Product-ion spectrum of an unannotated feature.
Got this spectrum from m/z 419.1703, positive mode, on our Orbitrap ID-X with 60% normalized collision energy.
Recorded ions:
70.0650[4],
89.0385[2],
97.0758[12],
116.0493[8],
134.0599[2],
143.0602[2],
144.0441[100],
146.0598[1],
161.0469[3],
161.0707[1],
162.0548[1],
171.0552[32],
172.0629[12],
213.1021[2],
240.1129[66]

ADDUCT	[M+H]+
NEUTRAL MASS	418.1641
PRECURSOR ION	C23H23N4O4+
FRAGMENTS	240.1129 C14H14N3O+; 172.0629 C10H8N2O+; 171.0552 C10H7N2O+; 144.0441 C9H6NO+; 116.0493 C8H6N+
FORMULA	C23H22N4O4
RDBE	15
GROUPS	amide, benzene ring, indole
SMILES	CCCc1nnc(-c2cc3ccccc3n2CC(=O)Nc2ccc3c(c2)OCCO3)o1
